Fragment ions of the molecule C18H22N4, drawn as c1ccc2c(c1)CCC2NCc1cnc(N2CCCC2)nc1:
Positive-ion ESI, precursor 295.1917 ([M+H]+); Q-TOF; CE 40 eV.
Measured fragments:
msms = {68.050: (53, "C4H6N+"), 70.066: (43, "C4H8N+"), 95.061: (49, "C5H7N2+"), 108.055: (50, "C5H6N3+"), 117.071: (44, "C9H9+"), 132.081: (104, "C9H10N+"), 135.092: 48, 137.107: 22, 150.103: (99, "C8H12N3+"), 164.119: (999, "C9H14N3+")}
Ion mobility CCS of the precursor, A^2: 168.6
